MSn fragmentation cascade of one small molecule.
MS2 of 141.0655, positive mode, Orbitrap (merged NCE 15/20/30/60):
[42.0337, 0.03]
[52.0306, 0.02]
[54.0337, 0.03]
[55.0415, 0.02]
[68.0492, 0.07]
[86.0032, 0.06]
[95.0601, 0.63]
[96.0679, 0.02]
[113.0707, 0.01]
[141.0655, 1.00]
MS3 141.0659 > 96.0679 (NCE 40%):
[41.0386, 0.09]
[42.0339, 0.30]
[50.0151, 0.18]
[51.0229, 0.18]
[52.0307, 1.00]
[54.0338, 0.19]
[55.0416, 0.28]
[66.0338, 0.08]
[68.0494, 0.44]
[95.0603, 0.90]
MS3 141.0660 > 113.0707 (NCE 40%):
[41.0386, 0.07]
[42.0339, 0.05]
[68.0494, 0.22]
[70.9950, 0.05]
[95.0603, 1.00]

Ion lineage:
C6H9N2O2+ -(CHO2)-> C5H8N2+
C6H9N2O2+ -(CO)-> C5H9N2O+
- State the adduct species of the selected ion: [M+H]+
- Anyone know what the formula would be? C6H8N2O2
- Proposed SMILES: Cn1nccc1CC(=O)O
- Best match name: 2-(1-methyl-1H-pyrazol-5-yl)acetic acid
